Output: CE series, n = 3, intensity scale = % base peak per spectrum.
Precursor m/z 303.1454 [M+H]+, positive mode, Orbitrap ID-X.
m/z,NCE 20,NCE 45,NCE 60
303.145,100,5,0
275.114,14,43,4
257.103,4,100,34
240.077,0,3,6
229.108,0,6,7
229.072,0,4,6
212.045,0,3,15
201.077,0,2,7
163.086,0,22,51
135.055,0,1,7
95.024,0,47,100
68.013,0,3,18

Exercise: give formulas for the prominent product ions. 275.114 C13H15N4O3+, 257.103 C13H13N4O2+, 212.045 C11H6N3O2+. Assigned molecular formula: C15H18N4O3. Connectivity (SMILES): CCOC(=O)c1cnc(Nc2ccc(OCC)cc2)nc1N.
